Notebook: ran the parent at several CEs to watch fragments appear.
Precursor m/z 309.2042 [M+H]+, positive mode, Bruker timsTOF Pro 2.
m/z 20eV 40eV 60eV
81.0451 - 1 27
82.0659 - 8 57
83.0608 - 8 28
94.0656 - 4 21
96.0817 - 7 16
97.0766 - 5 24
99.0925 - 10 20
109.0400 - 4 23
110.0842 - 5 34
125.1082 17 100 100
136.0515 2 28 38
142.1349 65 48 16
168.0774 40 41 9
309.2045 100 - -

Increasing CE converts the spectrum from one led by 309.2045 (C14H25N6O2+) to one led by 125.1082 (C7H13N2+).
1. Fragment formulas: 168.0774 C7H10N3O2+; 142.1349 C7H16N3+; 136.0515 C6H6N3O+; 125.1082 C7H13N2+; 110.0842 C6H10N2+; 109.0400 C5H5N2O+; 99.0925 C5H11N2+; 97.0766 C5H9N2+
2. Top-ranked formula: C14H24N6O2
3. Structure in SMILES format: C(=O)(NCC1CN2CCN1CC2)Nc1cnn(CCOC)c1
